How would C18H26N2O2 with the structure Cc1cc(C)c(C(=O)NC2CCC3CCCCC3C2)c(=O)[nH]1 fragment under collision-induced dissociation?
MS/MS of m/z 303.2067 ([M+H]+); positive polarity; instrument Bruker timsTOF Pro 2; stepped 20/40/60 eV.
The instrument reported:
(81.0712,21) C6H9+
(94.0663,109) C6H8N+
(149.0719,107) C8H9N2O+
(150.0563,999) C8H8NO2+
(167.0824,47) C8H11N2O2+
(303.2070,243) C18H27N2O2+
Ion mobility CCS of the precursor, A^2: 179.3
